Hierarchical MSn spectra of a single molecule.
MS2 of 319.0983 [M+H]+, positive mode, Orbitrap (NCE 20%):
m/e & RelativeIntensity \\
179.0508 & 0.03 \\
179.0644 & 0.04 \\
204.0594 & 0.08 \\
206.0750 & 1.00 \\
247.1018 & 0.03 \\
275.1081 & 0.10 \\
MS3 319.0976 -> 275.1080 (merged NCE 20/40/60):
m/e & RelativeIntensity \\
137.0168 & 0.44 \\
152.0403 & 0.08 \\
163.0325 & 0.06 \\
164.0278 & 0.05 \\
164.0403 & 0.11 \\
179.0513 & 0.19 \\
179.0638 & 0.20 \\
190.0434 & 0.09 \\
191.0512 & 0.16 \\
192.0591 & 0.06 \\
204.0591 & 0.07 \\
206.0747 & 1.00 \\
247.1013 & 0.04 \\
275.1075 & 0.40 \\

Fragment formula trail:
C13H15N6O2S+ -(CO2)-> C12H15N6S+
Empirical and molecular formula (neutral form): C13H14N6O2S
Top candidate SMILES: CCc1cc2c(NCCn3cc(C(=O)O)nn3)ncnc2s1
